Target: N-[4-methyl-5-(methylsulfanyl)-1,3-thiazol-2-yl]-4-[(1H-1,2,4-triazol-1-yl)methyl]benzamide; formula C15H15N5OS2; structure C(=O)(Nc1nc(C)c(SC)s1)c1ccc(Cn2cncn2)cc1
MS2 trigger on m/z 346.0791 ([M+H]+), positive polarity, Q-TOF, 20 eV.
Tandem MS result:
picco 277.0470 int. 1000 [C13H13N2OS2+]
picco 346.0799 int. 934 [C15H16N5OS2+]
picco 186.0670 int. 595 [C10H8N3O+]
picco 249.0524 int. 178 [C12H13N2S2+]
picco 328.0697 int. 48 [C15H14N5S2+]
picco 119.0502 int. 29 [C8H7O+]
picco 159.0054 int. 28 [C5H7N2S2+]
